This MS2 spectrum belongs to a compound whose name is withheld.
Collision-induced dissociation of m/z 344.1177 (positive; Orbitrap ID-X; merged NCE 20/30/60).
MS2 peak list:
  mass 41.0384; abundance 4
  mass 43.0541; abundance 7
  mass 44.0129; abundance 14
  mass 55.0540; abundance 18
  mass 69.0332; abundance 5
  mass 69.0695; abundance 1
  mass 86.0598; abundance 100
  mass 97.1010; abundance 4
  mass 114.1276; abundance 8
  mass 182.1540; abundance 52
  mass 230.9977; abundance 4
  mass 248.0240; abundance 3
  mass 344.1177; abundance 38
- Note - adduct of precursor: [M+H]+
- Formula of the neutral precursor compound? C17H23Cl2NO2
- What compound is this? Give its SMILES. O=C(CCCOc1ccc(Cl)cc1Cl)NC1CCCCCC1
